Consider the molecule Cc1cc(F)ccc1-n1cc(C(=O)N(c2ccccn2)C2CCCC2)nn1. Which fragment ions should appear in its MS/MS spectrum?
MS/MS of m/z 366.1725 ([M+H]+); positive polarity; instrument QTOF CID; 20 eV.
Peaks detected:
       m/z       相対強度
=====================
  366.1734        6.9
  338.1674       10.3
  298.1107        7.8
  270.1043      100.0
  135.0559        2.7
CCS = 191.4
